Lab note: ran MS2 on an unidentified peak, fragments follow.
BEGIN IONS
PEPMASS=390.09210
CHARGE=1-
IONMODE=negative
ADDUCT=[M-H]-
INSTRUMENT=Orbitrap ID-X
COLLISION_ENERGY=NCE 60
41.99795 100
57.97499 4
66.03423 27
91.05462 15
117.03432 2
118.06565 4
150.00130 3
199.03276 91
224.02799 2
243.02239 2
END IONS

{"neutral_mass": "391.0991", "diagnostic_ions": "41.99795 = cyanate", "formula": "C21H17N3O3S", "rdbe": "15", "groups": "carboxylic acid; amide; benzene ring; thiazole", "smiles": "O=C(NC(Cc1ccccc1)C(=O)O)c1ccc2nc(-n3cccc3)sc2c1"}
